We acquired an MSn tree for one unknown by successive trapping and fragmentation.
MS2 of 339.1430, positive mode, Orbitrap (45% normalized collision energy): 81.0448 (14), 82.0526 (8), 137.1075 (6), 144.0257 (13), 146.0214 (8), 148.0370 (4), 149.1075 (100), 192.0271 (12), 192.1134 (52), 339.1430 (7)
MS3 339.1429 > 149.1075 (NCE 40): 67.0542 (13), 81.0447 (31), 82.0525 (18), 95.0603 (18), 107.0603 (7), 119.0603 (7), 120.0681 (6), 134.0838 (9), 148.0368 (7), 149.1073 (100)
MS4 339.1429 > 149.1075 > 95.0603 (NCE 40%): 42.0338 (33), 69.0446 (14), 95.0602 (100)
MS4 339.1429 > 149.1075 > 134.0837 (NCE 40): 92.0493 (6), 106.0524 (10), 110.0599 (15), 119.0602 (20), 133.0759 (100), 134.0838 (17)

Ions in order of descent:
C16H18F3N4O+ -(C7H5F3N2O)-> C9H13N2+ -(C4H6)-> C5H7N2+
C16H18F3N4O+ -(C7H5F3N2O)-> C9H13N2+ -(CH3)-> C8H10N2+
Adduct: [M+H]+
Formula: C16H17F3N4O
Smiles: n1cccc(C(F)(F)F)c1C(=O)N1CCC(Cc2ncc[nH]2)CC1
